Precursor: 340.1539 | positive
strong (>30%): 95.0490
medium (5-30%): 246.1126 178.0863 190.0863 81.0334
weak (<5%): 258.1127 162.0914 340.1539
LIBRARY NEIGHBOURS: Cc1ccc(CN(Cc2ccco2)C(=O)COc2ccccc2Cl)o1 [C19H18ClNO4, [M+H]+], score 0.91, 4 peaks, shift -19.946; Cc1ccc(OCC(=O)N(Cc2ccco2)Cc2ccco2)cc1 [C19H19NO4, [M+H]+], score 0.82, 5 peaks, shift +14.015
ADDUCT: [M+H]+
NEUTRAL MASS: 339.1471
FORMULA: C20H21NO4
RDBE: 11
SMILES: Cc1cccc(OCC(=O)N(Cc2ccco2)Cc2ccc(C)o2)c1
INSTRUMENT: Orbitrap ID-X
COLLISION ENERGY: NCE 15%
